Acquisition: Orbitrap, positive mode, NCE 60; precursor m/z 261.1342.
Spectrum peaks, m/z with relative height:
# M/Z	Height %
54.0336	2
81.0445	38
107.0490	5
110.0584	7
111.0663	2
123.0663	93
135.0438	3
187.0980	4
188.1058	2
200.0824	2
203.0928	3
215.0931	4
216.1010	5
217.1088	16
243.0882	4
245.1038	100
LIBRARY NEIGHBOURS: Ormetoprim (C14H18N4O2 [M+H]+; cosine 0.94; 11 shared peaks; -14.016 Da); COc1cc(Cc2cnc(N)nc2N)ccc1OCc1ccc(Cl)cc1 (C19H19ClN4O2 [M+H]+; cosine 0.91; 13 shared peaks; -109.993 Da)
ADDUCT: [M+H]+
FORMULA: C13H16N4O2
PRECURSOR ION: C13H17N4O2+
FRAGMENTS: 245.1038 C12H13N4O2+; 217.1088 C11H13N4O+; 215.0931 C11H11N4O+; 187.0980 C10H11N4+; 135.0438 C8H7O2+; 123.0663 C5H7N4+; 110.0584 C4H6N4+; 107.0490 C7H7O+
DIAGNOSTIC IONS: 107.0490 = hydroxybenzyl
CLASS: Methoxybenzenes
SMILES: COc1ccc(Cc2cnc(N)nc2N)cc1OC
NAME: Diaveridine
